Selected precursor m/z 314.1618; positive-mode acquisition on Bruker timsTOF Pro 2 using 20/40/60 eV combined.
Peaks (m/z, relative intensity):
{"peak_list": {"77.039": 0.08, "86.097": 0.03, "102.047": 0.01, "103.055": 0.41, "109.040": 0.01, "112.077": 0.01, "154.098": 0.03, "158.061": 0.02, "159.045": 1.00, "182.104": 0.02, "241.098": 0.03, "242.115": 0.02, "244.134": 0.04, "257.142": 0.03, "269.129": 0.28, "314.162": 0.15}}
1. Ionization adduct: [M+H]+
2. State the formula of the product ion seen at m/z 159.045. C10H7O2+
3. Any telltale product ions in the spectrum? 77.039 = phenyl
4. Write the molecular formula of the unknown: C16H19N5O2
5. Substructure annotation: amide; benzene ring; furan
6. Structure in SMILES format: CCN(CC(C)c1nn[nH]n1)C(=O)c1cc2cccc(C)c2o1
